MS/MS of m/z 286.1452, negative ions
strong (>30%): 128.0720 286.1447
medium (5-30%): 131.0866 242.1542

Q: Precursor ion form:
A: [M-H]-
Q: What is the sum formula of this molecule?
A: C17H21NO3
Q: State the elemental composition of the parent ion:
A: C17H20NO3-
Q: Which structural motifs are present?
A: carboxylic acid; amide; benzene ring; pyrrolidine
Q: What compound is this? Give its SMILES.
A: CC1(C(=O)O)CCN(C(=O)C2CCCc3ccccc32)C1
Q: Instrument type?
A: Bruker timsTOF Pro 2
Q: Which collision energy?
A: 20/40/60 eV combined
Q: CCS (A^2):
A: 186.1
